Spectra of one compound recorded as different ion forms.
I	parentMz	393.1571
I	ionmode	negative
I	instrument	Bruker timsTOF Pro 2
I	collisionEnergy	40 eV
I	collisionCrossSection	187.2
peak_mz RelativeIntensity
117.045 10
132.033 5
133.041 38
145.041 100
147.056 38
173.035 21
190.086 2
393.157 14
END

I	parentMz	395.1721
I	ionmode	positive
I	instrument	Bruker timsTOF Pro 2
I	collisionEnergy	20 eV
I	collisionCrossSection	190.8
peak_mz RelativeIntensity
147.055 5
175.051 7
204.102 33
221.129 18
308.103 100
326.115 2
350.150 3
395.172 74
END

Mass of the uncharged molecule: 394.1644 from 393.1571 as [M-H]-; 394.1648 from 395.1721 as [M+H]+.
Q: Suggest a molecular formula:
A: C21H22N4O4
Q: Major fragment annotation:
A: from the [M-H]- precursor, 173.035 C9H5N2O2-; 147.056 C8H7N2O-; 145.041 C8H5N2O-; 133.041 C7H5N2O-; 117.045 C7H5N2-
Q: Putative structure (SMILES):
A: O=C(Cn1c(=O)[nH]c2ccccc21)NCc1ccc(C(=O)N2CCOCC2)cc1
